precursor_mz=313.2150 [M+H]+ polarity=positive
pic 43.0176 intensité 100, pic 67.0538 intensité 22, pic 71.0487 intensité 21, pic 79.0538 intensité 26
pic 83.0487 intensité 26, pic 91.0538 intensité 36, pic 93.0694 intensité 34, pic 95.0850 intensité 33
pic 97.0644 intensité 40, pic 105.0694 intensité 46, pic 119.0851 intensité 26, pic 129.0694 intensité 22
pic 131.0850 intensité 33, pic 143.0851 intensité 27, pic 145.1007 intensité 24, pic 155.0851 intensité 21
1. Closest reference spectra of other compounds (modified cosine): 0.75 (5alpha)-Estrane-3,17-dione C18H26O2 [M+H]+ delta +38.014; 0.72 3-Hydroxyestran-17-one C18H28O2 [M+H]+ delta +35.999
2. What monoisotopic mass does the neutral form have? 312.2089
3. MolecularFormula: C21H28O2
4. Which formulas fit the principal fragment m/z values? 105.0694 C8H9+; 97.0644 C6H9O+; 93.0694 C7H9+; 91.0538 C7H7+; 43.0176 C2H3O+
5. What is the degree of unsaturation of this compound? 8
6. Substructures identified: ketone, steroid-type tetracycle
7. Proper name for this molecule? Pregna-4,6-diene-3,20-dione
8. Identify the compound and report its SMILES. CC(=O)C1CCC2C3C=CC4=CC(=O)CCC4(C)C3CCC12C
9. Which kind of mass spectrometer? Orbitrap ID-X
10. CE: NCE 60
